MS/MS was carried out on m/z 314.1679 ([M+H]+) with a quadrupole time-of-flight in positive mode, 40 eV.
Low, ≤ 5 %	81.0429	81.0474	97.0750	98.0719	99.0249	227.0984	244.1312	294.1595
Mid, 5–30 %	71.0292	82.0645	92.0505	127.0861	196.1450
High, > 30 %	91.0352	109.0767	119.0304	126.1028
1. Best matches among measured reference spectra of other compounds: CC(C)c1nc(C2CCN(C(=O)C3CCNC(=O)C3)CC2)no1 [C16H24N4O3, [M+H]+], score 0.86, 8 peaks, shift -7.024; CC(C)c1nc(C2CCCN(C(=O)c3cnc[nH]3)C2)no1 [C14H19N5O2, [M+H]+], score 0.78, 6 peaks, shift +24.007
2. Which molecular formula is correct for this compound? C15H21F2N3O2
3. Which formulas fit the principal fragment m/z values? 126.1028 C6H12N3+, 119.0304 C5H5F2O+, 91.0352 C4H5F2+
4. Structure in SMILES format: CC(C)c1nc(C2CCN(C(=O)C3CC3C(F)F)CC2)no1
